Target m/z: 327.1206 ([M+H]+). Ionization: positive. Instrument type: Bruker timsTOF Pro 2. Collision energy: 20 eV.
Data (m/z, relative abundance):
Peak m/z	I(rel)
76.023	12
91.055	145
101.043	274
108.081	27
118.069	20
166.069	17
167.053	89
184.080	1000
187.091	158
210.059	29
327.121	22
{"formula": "C15H22N2O2S2", "name": "3-(2-phenylmethanesulfinylethyl)-1-(thian-3-yl)urea", "smiles": "O=C(NCCS(=O)Cc1ccccc1)NC1CCCSC1"}
